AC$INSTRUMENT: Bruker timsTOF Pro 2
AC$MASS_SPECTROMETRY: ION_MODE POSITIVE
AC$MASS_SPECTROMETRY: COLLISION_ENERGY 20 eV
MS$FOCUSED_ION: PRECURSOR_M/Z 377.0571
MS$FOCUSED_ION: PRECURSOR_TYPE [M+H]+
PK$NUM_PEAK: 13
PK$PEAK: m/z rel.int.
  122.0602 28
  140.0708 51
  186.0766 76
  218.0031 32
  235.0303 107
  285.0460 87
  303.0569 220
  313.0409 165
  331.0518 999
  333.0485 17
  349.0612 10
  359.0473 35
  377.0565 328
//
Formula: C14H17ClN2O6S
Enter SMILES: c1ccc(S(=O)(=O)NCCNC(=O)C2CCC(C(=O)O)O2)cc1Cl
Which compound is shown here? (2R,5S)-5-{[2-(3-chlorobenzenesulfonamido)ethyl]carbamoyl}oxolane-2-carboxylic acid
